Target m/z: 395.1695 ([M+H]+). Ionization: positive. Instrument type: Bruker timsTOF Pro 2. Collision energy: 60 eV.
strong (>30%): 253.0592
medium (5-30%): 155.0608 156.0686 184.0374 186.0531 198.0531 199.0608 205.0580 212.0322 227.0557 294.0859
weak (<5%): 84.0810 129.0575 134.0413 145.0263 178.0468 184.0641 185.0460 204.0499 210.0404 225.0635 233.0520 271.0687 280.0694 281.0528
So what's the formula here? C19H21F3N4O2. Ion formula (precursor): C19H22F3N4O2+. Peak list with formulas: 294.0859 C14H11F3N3O+; 253.0592 C12H8F3N2O+; 225.0635 C11H8F3N2+; 210.0404 C10H5F3N2+; 156.0686 C10H8N2+; 155.0608 C10H7N2+; 84.0810 C5H10N+. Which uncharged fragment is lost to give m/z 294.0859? C5H11NO. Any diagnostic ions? 84.0810 = tetrahydropyridinium (piperidine type). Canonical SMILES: Cc1cc(=O)c(C(=O)N(C)C2CCNCC2)nn1-c1cccc(C(F)(F)F)c1.
